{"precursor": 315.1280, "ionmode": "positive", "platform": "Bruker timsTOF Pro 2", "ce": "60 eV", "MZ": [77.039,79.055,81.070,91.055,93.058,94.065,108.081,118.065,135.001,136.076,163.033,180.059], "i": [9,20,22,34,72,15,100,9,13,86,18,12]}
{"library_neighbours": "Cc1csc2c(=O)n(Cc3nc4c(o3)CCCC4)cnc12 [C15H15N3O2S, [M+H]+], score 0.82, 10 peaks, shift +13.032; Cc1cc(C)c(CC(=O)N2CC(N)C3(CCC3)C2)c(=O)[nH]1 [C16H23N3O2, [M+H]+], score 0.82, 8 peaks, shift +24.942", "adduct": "[M+H]+", "neutral_mass": "314.1201", "formula": "C16H18N4OS", "precursor_ion": "C16H19N4OS+", "fragments": "163.033 C8H7N2S+, 136.076 C8H10NO+, 135.001 C6H3N2S+, 108.081 C7H10N+, 93.058 C6H7N+", "smiles": "CCc1nc(NCc2[nH]cc(C)c(=O)c2C)c2ccsc2n1", "name": "2-[({2-ethylthieno[2,3-d]pyrimidin-4-yl}amino)methyl]-3,5-dimethyl-1,4-dihydropyridin-4-one"}
